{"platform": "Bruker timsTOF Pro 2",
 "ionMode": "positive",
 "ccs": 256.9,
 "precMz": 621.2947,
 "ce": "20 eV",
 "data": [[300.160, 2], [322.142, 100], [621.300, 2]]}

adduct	[2M+Na]+
formula	C18H21NO3
